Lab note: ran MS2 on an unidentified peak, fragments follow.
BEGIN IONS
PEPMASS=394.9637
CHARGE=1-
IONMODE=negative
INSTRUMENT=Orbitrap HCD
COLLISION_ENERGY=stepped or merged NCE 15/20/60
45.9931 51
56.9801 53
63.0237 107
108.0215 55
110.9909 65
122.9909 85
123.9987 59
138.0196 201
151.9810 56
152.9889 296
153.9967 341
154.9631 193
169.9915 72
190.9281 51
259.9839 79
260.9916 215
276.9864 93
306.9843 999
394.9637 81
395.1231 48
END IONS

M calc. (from [M-H]-): 394.9637 + 1.0073 = 395.9710 Da
How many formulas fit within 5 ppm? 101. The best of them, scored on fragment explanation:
C9H8F4N2O7S2 +0.2 ppm, 100%
C11H6F2N2O10S -0.4 ppm, 98%
C13H9ClF3N2O3PS -0.6 ppm, 100%
C14H8N2O8S2 -3.1 ppm, 98%
Equal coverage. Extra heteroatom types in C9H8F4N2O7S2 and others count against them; C14H8N2O8S2 stands (-3.1 ppm, RDBE 12).
Reading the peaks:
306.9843 C12H7N2O4S2-, loss of C2O4
169.9915 C6H4NO3S-, loss of C8H3NO5S
154.9631 C6H3OS2-, loss of C8H4N2O7
153.9967 C6H4NO2S-, loss of C8H3NO6S
152.9889 C6H3NO2S-, loss of C8H4NO6S
138.0196 C6H4NO3-, loss of C8H3NO5S2
122.9909 C6H3OS-, loss of C8H4N2O7S
Portions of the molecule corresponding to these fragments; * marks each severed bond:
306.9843 *c1cc(SSc2ccc([N+](=O)[O-])c(*)c2)ccc1[N+](=O)[O-]
We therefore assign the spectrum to O=C(O)c1cc(SSc2ccc([N+](=O)[O-])c(C(=O)O)c2)ccc1[N+](=O)[O-], a compound of formula C14H8N2O8S2.
